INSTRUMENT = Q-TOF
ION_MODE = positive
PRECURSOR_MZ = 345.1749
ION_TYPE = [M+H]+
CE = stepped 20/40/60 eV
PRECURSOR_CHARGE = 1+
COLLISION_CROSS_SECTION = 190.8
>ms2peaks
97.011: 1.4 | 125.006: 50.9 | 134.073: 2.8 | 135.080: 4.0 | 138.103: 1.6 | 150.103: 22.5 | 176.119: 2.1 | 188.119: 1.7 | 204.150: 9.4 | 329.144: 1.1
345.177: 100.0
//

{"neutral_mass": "344.1671", "precursor_ion": "C18H25N4OS+", "fragments": "204.150 C12H18N3+, 150.103 C8H12N3+, 125.006 C6H5OS+", "formula": "C18H24N4OS", "smiles": "Cc1ccc(C(=O)NC2CCN(c3cc(C(C)C)ncn3)CC2)s1"}
